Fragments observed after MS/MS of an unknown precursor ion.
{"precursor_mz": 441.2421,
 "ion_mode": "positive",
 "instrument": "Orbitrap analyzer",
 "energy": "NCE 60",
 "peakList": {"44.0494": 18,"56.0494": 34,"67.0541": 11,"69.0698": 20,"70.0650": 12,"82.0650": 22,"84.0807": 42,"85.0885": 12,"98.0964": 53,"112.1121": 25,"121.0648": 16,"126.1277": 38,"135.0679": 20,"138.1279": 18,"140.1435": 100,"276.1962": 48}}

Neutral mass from [M+H]+: 441.2421 - 1.0073 = 440.2348 Da.
formula_candidates=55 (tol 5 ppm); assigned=C22H36N2O5S; error=+0.8 ppm; rdbe=6
Assigned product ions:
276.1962 C17H26NO2+, loss of C5H11NO3S
140.1435 C9H18N+, loss of C13H19NO5S
126.1277 C8H16N+, loss of C14H21NO5S
112.1121 C7H14N+, loss of C15H23NO5S
98.0964 C6H12N+, loss of C16H25NO5S
84.0807 C5H10N+, loss of C17H27NO5S; tetrahydropyridinium (piperidine type)
56.0494 C3H6N+, loss of C19H31NO5S
Substructures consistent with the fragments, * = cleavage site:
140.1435 *CCCCC1CCNCC1
126.1277 *CCCC1CCNCC1
112.1121 *CCC1CCNCC1
98.0964 *CC1CCNCC1
Top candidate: tirofiban, C22H36N2O5S, SMILES C(c1ccc(OCCCCC2CCNCC2)cc1)C(NS(=O)(=O)CCCC)C(=O)O
Stereochemistry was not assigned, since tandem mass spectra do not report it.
